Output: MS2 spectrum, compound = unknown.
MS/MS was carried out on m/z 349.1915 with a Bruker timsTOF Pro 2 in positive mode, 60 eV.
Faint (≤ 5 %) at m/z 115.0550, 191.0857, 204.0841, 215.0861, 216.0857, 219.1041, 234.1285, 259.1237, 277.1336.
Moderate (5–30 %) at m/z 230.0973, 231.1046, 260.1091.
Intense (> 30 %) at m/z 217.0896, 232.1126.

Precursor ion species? [M+H]+. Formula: C22H24N2O2. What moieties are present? amide, alcohol, benzene ring, pyridine. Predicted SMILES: Cc1nc2ccccc2c(-c2ccccc2)c1CC(=O)NC(C)(C)CO.
